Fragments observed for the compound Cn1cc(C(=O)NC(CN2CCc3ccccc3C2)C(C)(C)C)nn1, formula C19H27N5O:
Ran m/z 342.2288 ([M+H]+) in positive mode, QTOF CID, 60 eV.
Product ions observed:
strong (>30%): 146.097 [C10H12N+] 117.070 [C9H9+] 110.035 [C4H4N3O+] 82.029
medium (5-30%): 131.073 [C9H9N+] 119.086 [C9H11+] 105.070 [C8H9+] 91.054 [C7H7+]
